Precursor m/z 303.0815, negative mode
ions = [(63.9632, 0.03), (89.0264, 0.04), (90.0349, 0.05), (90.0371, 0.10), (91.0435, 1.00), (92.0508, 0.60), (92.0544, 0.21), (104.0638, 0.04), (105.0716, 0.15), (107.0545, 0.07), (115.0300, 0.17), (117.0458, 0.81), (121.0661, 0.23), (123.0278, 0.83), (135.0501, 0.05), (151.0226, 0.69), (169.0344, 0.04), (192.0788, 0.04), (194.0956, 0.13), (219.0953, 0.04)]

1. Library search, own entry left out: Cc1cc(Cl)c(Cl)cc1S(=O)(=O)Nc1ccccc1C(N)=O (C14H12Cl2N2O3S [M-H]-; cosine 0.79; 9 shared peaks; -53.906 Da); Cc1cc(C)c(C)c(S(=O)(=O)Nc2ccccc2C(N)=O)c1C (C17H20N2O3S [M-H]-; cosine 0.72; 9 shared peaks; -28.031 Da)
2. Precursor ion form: [M-H]-
3. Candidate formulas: C8H16N8OS2 (-0.2 ppm), C7H18ClFN6O2S (+1.1 ppm), C15H16N2O3S (+2.0 ppm); 60 CHNOPSFCl formulas within 10 ppm
4. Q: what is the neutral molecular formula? C15H16N2O3S
5. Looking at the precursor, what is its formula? C15H15N2O3S-
6. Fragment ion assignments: 151.0226 C8H7OS-; 123.0278 C7H7S-; 117.0458 C7H5N2-; 115.0300 C7H3N2-; 105.0716 C8H9-; 92.0508 C6H6N-; 91.0435 C6H5N-; 90.0349 C6H4N-
7. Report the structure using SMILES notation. Cc1ccc(C)c(S(=O)(=O)Nc2ccccc2C(N)=O)c1
8. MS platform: Bruker timsTOF Pro 2
9. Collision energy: 60 eV
10. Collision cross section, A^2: 166.9
